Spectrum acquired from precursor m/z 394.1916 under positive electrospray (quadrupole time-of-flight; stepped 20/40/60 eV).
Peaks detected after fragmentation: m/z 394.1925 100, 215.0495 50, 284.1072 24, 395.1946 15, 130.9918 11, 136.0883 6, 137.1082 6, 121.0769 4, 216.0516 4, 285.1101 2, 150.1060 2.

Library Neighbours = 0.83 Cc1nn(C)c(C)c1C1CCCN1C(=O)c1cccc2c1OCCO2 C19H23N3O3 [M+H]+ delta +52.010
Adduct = [M+H]+
Neutral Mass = 393.1835
Candidate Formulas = C14H30ClF2N3O5 (+0.3 ppm), C18H27N5O3S (+2.2 ppm), C13H31ClF2N5O2P (-7.3 ppm); 80 CHNOPSFCl formulas within 10 ppm
Formula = C18H27N5O3S
Fragments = 284.1072 C12H18N3O3S+; 136.0883 C7H10N3+; 130.9918 C3H3N2O2S+
Rdbe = 8
Smiles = Cc1nn(C)c(C)c1C1CCCN1S(=O)(=O)c1cnn(C2CCOCC2)c1
